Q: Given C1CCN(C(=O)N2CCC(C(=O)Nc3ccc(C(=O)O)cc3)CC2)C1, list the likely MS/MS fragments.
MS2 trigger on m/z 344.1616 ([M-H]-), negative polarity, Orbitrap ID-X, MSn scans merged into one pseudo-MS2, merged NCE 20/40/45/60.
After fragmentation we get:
**strong (30-100%)** 92.0505; 344.1615; 203.1189; 136.0400
**weak (0-5%)** 41.9982; 108.0454; 65.0396; 110.0610
